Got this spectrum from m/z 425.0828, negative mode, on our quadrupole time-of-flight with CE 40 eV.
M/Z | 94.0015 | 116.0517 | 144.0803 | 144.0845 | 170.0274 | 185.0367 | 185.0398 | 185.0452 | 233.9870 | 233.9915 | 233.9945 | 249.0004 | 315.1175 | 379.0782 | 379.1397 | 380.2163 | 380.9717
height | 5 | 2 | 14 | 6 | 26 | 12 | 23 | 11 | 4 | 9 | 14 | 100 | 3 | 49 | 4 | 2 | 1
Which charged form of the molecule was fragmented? [M+HCOO]-. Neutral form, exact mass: 380.0864. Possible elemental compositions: C14H18F2N2O6S (-2.0 ppm), C17H20N2O4S2 (-4.9 ppm), C10H22Cl2N4O7 (-5.1 ppm); 178 CHNOPSFCl formulas within 10 ppm. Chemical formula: C17H20N2O4S2. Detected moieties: sulfonamide; benzene ring. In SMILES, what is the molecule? CNS(=O)(=O)c1cccc(S(=O)(=O)NC2CCc3cc(C)ccc32)c1.
